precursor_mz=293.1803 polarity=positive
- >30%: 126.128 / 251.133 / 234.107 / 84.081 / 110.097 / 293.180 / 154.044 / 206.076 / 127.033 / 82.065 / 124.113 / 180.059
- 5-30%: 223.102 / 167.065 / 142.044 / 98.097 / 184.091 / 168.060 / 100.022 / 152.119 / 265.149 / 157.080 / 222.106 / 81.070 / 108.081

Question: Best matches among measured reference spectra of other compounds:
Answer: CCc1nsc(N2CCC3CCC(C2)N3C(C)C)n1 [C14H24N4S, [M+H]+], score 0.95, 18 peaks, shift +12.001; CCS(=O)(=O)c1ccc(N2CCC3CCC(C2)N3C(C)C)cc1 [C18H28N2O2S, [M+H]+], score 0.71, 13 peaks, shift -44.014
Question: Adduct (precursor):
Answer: [M+H]+
Question: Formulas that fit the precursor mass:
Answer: C16H30Cl2 (+1.9 ppm), C15H24N4S (+2.9 ppm), C11H24N4O5 (-5.6 ppm), C7H20F4N8 (-5.8 ppm), C12H22F2N4O2 (+6.6 ppm); 13 CHNOPSFCl formulas within 10 ppm
Question: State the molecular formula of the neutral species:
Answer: C15H24N4S
Question: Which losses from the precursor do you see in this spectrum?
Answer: C3H6 (propene) to 251.133
Question: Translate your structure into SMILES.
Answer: CC(C)N1C2CCC1CN(c1nc(C3CC3)ns1)CC2
Question: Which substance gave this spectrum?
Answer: 3-(3-cyclopropyl-1,2,4-thiadiazol-5-yl)-9-(propan-2-yl)-3,9-diazabicyclo[4.2.1]nonane
Question: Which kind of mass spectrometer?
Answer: Bruker timsTOF Pro 2
Question: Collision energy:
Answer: 40 eV
Question: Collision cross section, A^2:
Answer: 165.1
